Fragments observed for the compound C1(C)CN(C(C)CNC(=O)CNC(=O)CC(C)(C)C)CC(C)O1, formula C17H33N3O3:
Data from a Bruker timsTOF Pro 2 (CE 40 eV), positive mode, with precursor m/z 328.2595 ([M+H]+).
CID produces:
mz = [86.0606, 98.0969, 99.0808, 112.1126, 115.0871, 116.1075, 156.1388, 195.1501, 213.1606]
intensity = [9, 2, 7, 2, 100, 2, 11, 7, 10]
